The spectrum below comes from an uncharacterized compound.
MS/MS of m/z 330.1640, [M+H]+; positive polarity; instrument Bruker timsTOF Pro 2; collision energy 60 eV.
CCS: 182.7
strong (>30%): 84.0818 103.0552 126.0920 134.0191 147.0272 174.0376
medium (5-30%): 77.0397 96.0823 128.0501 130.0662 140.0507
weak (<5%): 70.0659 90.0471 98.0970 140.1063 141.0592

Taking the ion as [M+H]+, the neutral mass is 330.1640 - 1.0073 = 329.1567 Da.
Candidates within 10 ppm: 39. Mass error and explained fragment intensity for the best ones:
C18H23N3OS +1.6 ppm, 100%
C10H19N9O4 +2.2 ppm, 94%
C15H21F2N3O3 +4.9 ppm, 95%
C11H20FN9S +6.3 ppm, 98%
Best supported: C18H23N3OS, mass error +1.6 ppm, RDBE 9.
Consistent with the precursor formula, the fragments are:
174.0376 C10H8NS+, loss of C8H16N2O
140.1063 C8H14NO+, loss of C10H10N2S
126.0920 C7H12NO+, loss of C11H12N2S
96.0823 C6H10N+, loss of C12H14N2OS
84.0818 C5H10N+, loss of C13H14N2OS; tetrahydropyridinium (piperidine type)
77.0397 C6H5+, loss of C12H19N3OS; phenyl
70.0659 C4H8N+, loss of C14H16N2OS
Assign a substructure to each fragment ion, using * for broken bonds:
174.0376 *Cc1ncc(-c2ccccc2)s1
140.1063 *CCC(CC*)N(C)C(C)=O
96.0823 *CN1CCC(*)CC1
84.0818 *C1CCN(*)CC1
These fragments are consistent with N-methyl-N-{1-[(5-phenyl-1,3-thiazol-2-yl)methyl]piperidin-4-yl}acetamide, C18H23N3OS (CC(=O)N(C)C1CCN(Cc2ncc(-c3ccccc3)s2)CC1).
